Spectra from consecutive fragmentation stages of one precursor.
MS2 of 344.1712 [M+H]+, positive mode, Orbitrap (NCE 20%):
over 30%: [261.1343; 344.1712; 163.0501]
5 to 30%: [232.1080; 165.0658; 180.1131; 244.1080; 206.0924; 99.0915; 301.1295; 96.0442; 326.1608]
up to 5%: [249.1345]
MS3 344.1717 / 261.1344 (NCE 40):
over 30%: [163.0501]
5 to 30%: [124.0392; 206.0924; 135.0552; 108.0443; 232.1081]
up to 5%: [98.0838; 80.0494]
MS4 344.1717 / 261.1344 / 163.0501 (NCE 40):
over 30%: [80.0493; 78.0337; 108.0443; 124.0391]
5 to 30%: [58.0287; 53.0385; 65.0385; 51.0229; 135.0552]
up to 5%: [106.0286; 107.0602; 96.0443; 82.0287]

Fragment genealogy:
C17H22N5O3+, minus C4H5NO gives C13H17N4O2+, minus C5H10N2 gives C8H7N2O2+
What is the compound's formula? C17H21N5O3. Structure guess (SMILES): c1(C)cc(CN2CCN(C(=O)c3ccc(C(=O)NC)nc3)CC2)on1.
